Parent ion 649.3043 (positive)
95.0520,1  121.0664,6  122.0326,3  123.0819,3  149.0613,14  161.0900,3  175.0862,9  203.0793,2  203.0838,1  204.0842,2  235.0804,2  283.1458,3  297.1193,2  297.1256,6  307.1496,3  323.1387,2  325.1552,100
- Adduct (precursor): [2M+H]+
- Which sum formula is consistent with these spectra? C19H20N2O3
- Structure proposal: C1(=O)CCc2cc(NC(=O)c3cccc(OCC)c3)ccc2N1C
- MS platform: Bruker timsTOF Pro 2
- Energy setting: 60 eV
- CCS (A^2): 286.4
